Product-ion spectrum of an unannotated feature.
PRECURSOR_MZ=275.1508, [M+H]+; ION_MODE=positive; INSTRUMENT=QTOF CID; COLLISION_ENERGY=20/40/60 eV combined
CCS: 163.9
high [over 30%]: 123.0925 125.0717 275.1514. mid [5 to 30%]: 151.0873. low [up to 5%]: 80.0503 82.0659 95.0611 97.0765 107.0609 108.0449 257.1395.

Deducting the [M+H]+ adduct from the precursor gives 275.1508 - 1.0073 = 274.1435 Da.
Candidates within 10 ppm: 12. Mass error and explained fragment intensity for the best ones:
C14H18N4O2 +2.0 ppm, 97%
C11H19FN4O3 -2.2 ppm, 97%
C12H23N2O3P -4.0 ppm, 99%
C13H23ClN2O2 -4.7 ppm, 90%
C9H19ClN8 +5.1 ppm, 50%
Tie-break: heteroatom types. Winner C14H18N4O2 (+2.0 ppm, RDBE 8); runner-up C12H23N2O3P needs more element kinds.
Sub-formulas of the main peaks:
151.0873 C8H11N2O+, loss of C6H8N2O
125.0717 C6H9N2O+, loss of C8H10N2O
123.0925 C7H11N2+, loss of C7H8N2O2
108.0449 C6H6NO+, loss of C8H13N3O
80.0503 C5H6N+, loss of C9H13N3O2
Structure: Cc1ccc(O)c(NC(=O)C(C)c2c(C)n[nH]c2C)n1 (C14H18N4O2).
